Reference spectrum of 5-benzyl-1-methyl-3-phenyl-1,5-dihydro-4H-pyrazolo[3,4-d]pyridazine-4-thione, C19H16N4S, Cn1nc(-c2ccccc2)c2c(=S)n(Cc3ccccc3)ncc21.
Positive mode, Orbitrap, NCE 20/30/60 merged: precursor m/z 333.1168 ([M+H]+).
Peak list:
91.0538=100;
333.1165=84;
123.0258=81;
44.9791=39;
255.0696=7;
241.0540=6;
65.0382=3;
211.0977=2
